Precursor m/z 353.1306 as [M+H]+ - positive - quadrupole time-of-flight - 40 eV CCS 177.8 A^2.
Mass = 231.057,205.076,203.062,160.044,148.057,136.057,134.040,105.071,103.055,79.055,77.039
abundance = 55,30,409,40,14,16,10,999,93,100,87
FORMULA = C20H17FN2O3
PRECURSOR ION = C20H18FN2O3+
FRAGMENTS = 231.057 C12H8FN2O2+; 203.062 C11H8FN2O+; 160.044 C9H5FN2+; 79.055 C6H7+; 77.039 C6H5+
DIAGNOSTIC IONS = 77.039 = phenyl
GROUPS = ester, benzene ring, aryl fluoride
SMILES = Cc1cc(=O)c(C(=O)OCCc2ccccc2)nn1-c1ccccc1F
